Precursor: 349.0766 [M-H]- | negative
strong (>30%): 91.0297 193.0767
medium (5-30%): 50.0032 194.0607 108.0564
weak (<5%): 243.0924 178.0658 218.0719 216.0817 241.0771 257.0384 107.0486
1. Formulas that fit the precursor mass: C18H14N4O2S (+0.4 ppm), C8H18ClF2N6O3P (+1.2 ppm), C16H16FN2O4P (+2.0 ppm), C15H21ClFO4P (-3.2 ppm), C13H9F3N8O (-3.6 ppm); 55 CHNOPSFCl formulas within 5 ppm
2. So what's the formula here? C18H14N4O2S
3. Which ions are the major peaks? 108.0564 C5H6N3-, 91.0297 C5H3N2-
4. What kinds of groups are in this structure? nitrile, sulfonamide, benzene ring, pyridine
5. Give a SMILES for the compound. N#Cc1ccc(-c2ccc(S(=O)(=O)Nc3cccc(N)n3)cc2)cc1
6. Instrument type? Orbitrap ID-X
7. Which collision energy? NCE 60%
